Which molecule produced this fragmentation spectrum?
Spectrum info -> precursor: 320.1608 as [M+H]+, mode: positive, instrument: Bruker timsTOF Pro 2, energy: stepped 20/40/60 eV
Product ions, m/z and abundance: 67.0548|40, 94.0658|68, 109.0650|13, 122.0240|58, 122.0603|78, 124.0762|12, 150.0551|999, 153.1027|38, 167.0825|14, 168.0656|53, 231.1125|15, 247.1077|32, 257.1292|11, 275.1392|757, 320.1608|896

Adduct [M+H]+ -> M = 320.1608 - 1.0073 = 319.1535 Da
Formula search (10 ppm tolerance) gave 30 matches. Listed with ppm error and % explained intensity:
C16H21N3O4 +1.0 ppm, 94%
C9H21N9O2S -1.2 ppm, 55%
C10H22N7O3P +4.2 ppm, 62%
C9H18FN9O3 +5.8 ppm, 59%
Selected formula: C16H21N3O4 (error +1.0 ppm, RDBE 8).
Major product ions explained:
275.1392 C15H19N2O3+, loss of formamide (or NH3 + CO) (CH3NO)
168.0656 C8H10NO3+, loss of C8H12N2O
150.0551 C8H8NO2+, loss of C8H14N2O2
122.0603 C7H8NO+, loss of C9H14N2O3
122.0240 C6H4NO2+, loss of C10H18N2O2
94.0658 C6H8N+, loss of C10H14N2O4
67.0548 C5H7+, loss of C11H15N3O4
The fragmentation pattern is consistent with NC(=O)C12CCOCC1CN(C(=O)c1coc(C3CCC3)n1)C2, formula C16H21N3O4.
